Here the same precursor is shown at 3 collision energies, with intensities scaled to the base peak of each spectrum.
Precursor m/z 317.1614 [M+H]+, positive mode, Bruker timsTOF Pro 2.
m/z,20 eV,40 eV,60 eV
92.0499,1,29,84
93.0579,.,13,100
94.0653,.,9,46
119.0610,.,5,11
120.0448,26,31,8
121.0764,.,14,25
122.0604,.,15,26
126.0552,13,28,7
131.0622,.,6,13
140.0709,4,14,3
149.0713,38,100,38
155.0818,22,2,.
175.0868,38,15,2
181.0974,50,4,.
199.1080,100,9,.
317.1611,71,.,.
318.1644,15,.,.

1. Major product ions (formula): 181.0974 C9H13N2O2+, 175.0868 C10H11N2O+, 155.0818 C7H11N2O2+, 149.0713 C8H9N2O+, 140.0709 C7H10NO2+, 131.0622 C8H7N2+, 126.0552 C6H8NO2+, 122.0604 C7H8NO+
2. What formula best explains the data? C16H20N4O3
3. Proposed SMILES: CNC(=O)C1CC(=O)N(C2CN(C(=O)c3cncc(C)c3)C2)C1
4. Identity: N-methyl-1-[1-(5-methylpyridine-3-carbonyl)azetidin-3-yl]-5-oxopyrrolidine-3-carboxamide
